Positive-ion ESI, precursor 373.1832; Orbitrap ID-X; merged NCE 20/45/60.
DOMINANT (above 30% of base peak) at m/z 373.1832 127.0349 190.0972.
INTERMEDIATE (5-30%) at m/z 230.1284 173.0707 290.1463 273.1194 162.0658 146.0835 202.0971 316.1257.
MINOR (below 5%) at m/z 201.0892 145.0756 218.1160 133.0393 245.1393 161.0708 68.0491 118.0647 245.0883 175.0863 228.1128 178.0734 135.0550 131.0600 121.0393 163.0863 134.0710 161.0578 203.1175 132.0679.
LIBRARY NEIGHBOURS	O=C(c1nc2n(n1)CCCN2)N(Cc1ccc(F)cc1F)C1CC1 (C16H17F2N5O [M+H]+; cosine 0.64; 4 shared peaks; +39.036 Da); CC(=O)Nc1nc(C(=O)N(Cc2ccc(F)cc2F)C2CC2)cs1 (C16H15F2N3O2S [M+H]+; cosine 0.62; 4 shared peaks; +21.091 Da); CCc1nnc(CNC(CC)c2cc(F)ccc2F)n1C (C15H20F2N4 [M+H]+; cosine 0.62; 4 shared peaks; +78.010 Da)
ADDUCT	[M+H]+
NEUTRAL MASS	372.1762
FORMULA	C20H22F2N4O
FRAGMENTS	290.1463 C16H18F2N3+; 273.1194 C16H15F2N2+; 230.1284 C13H16N3O+; 190.0972 C10H12N3O+; 173.0707 C10H9N2O+; 162.0658 C8H8N3O+; 146.0835 C9H10N2+; 127.0349 C7H5F2+
NAME	N-CYCLOPROPYL-6-(3-{[(3,4-DIFLUOROPHENYL)METHYL]AMINO}PYRROLIDIN-1-YL)PYRIDINE-3-CARBOXAMIDE
SMILES	C(=O)(NC1CC1)c1ccc(N2CCC(NCc3ccc(F)c(F)c3)C2)nc1
